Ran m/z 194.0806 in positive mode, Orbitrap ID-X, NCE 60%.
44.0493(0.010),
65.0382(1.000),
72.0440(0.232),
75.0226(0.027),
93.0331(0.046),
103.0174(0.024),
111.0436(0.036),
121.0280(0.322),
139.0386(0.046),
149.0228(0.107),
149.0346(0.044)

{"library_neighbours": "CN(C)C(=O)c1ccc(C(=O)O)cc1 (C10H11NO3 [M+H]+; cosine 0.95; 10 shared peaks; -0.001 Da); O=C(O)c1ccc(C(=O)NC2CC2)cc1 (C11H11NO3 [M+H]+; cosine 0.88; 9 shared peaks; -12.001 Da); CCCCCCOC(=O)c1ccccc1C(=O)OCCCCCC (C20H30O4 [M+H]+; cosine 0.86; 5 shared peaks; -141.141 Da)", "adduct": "[M+H]+", "neutral_mass": "193.0739", "formula": "C10H11NO3", "neutral_losses": "C2H7N (dimethylamine or ethylamine) to 149.0228", "groups": "carboxylic acid, amide, benzene ring", "smiles": "CN(C)C(=O)c1cccc(C(=O)O)c1"}
